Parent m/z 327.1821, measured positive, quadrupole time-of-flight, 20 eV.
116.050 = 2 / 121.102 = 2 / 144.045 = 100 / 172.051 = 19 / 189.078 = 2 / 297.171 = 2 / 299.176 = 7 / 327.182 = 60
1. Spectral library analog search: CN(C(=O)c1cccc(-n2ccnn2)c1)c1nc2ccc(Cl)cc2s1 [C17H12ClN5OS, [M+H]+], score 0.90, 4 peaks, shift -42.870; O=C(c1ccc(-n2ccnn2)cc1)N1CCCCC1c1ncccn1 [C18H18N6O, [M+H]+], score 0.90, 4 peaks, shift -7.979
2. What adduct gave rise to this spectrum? [M+H]+
3. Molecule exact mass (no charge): 326.1743
4. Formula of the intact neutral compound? C18H22N4O2
5. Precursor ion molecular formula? C18H23N4O2+
6. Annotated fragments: 172.051 C9H6N3O+; 144.045 C9H6NO+
7. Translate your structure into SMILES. O=C(c1ccc(-n2ccnn2)cc1)N1CCCC1C1CCOCC1
